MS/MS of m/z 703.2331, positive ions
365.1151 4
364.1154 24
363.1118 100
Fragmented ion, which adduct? [2M+Na]+
What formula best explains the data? C19H17FN2O3
Which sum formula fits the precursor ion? C38H34F2N4NaO6+
Instrument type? Bruker timsTOF Pro 2
Collision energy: 40 eV
CCS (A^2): 249.3
